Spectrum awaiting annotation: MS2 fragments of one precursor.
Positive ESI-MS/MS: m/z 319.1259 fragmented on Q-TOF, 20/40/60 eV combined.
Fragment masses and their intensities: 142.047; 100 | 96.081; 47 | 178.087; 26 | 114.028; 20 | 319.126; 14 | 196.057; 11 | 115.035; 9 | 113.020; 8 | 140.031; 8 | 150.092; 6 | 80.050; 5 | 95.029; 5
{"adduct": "[M+H]+", "precursor_ion": "C17H17F2N2O2+", "fragments": "178.087 C10H12NO2+; 142.047 C7H6F2N+; 96.081 C6H10N+", "formula": "C17H16F2N2O2", "smiles": "C#CCN(C(=O)C1CC(=O)N(c2ccc(F)c(F)c2)C1)C1CC1"}
